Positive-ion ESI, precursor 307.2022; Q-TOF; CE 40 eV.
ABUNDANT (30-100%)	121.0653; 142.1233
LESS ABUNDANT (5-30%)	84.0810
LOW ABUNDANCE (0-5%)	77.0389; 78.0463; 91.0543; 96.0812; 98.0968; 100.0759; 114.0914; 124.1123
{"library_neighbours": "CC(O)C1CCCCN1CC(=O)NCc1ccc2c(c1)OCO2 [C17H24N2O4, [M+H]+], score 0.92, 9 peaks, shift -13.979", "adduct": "[M+H]+", "formula": "C17H26N2O3", "fragments": "142.1233 C8H16NO+; 124.1123 C8H14N+; 121.0653 C8H9O+; 84.0810 C5H10N+; 77.0389 C6H5+", "groups": "amide, methoxy, tertiary amine, benzene ring, morpholine", "smiles": "COc1ccc(CNC(=O)C(C)N2CC(C)OC(C)C2)cc1"}
